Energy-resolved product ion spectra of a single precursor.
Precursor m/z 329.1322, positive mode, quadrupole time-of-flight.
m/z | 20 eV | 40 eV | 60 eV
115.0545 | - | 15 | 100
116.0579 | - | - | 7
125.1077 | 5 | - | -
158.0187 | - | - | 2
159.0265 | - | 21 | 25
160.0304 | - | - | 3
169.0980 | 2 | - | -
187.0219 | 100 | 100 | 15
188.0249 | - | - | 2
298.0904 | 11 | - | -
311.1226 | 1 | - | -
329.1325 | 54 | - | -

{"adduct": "[M+H]+", "formula": "C18H20N2O2S", "name": "N-methyl-1-(4-phenylthiophene-3-carbonyl)piperidine-3-carboxamide", "smiles": "CNC(=O)C1CCCN(C(=O)c2cscc2-c2ccccc2)C1"}
